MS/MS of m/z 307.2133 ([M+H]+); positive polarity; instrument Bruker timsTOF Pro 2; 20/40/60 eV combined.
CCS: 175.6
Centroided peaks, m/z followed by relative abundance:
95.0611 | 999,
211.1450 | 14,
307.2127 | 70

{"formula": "C16H26N4O2", "precursor_ion": "C16H27N4O2+", "smiles": "Cn1cc(CN2CCCN(C(=O)C3CC(C)(O)C3)CC2)cn1"}
